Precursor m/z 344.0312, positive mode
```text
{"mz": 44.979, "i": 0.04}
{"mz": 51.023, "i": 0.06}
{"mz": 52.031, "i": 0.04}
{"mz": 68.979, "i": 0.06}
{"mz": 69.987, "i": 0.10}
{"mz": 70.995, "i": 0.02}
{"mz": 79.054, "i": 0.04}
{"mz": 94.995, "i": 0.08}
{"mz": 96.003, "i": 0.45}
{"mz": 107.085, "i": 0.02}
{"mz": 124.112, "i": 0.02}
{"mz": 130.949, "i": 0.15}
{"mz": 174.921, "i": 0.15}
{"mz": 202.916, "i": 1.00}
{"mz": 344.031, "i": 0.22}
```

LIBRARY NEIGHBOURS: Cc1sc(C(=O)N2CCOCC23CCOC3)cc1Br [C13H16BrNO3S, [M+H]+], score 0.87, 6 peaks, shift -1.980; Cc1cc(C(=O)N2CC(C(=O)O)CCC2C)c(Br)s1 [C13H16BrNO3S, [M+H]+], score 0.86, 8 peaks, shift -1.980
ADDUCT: [M+H]+
FORMULA: C14H18BrNO2S
GROUPS: amide; alcohol; pyrrolidine; thiophene; aryl bromide
SMILES: s1c(C)cc(C(=O)N2CCC3(CO)CCCC23)c1Br
INSTRUMENT: Orbitrap ID-X, MSn scans merged into one pseudo-MS2
COLLISION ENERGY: NCE 20/40/45/60 merged
